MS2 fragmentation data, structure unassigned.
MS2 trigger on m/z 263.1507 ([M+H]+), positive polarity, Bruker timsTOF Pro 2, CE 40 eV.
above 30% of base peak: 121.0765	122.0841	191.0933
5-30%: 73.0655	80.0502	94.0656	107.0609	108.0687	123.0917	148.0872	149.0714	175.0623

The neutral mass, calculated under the [M+H]+ assumption, is 263.1507 - 1.0073 = 262.1434 Da.
10 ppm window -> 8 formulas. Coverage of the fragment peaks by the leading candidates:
C13H18N4O2 +1.7 ppm, 100%
C10H19FN4O3 -2.7 ppm, 37%
C8H19ClN8 +5.0 ppm, 67%
A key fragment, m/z 73.0655, matches C4H9O+ derived from C13H18N4O2 and has no counterpart in C8H19ClN8.
Taking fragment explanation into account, C13H18N4O2 ranks highest (+1.7 ppm; RDBE 7).
Explaining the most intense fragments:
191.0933 C9H11N4O+, loss of C4H8O
175.0623 C8H7N4O+, loss of C5H12O
123.0917 C7H11N2+, loss of C6H8N2O2
122.0841 C7H10N2+, loss of C6H9N2O2
121.0765 C7H9N2+, loss of C6H10N2O2
Formula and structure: C13H18N4O2; COC(C)(C)c1noc(-c2cncc(N(C)C)c2)n1
Some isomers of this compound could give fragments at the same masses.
